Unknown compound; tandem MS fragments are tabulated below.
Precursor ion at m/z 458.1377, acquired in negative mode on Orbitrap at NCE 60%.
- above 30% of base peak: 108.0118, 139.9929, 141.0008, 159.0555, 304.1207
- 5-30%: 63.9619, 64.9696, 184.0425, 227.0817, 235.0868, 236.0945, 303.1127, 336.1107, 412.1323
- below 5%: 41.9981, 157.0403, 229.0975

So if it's [M+HCOO]-, the molecule itself is 458.1377 - 44.9982 = 413.1395 Da.
My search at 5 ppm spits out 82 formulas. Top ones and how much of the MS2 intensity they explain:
C22H24FN3S2 -0.2 ppm, 100%
C14H20FN9O3S +0.3 ppm, 100%
C15H24N7O3PS -1.0 ppm, 100%
C21H23N3O4S -3.5 ppm, 100%
No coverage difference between C21H23N3O4S and C22H24FN3S2 was observed; formula = C21H23N3O4S (-3.5 ppm, RDBE 12).
Assign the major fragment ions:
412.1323 C21H22N3O4S-, loss of formic acid from the adduct (CH2O2)
303.1127 C19H15N2O2-, loss of C3H9NO4S
235.0868 C15H11N2O-, loss of C7H13NO5S
227.0817 C13H11N2O2-, loss of C9H13NO4S
184.0425 C8H10NO2S-, loss of C14H14N2O4
159.0555 C9H7N2O-, loss of C13H17NO5S
141.0008 C6H5O2S-, loss of C16H19N3O4
108.0118 C2H6NO2S-, loss of C20H18N2O4
63.9619 O2S-, loss of C22H24N3O4
Pieces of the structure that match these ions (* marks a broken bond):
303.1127 *c1ccc(C(=O)Nc2ccc3c(c2)N(C(=O)C2CC2)CC3)cc1
235.0868 *c1ccc(C(=O)Nc2ccc3c(c2)N(*)CC3)cc1
227.0817 *C(=O)Nc1ccc2c(c1)N(C(=O)C1CC1)CC2
184.0425 *c1ccc(S(=O)(=O)N(C)C)cc1
Formula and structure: C21H23N3O4S; CN(C)S(=O)(=O)c1ccc(C(=O)Nc2ccc3c(c2)N(C(=O)C2CC2)CC3)cc1
